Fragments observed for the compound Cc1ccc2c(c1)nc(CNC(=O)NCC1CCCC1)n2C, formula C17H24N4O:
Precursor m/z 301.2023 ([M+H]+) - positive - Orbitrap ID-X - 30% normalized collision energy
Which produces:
159.0915 0.98, 176.1182 0.54, 202.0974 1.00
